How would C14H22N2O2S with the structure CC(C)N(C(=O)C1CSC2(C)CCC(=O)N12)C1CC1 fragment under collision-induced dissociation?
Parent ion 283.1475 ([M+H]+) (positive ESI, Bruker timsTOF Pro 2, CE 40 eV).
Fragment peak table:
**above 30% of base peak** 156.0485 94.0658 128.0536
**5-30%** 122.0610 82.0655 98.0605 110.0604 158.0453 100.1128
**below 5%** 111.0273 96.0450 130.0505 138.0378
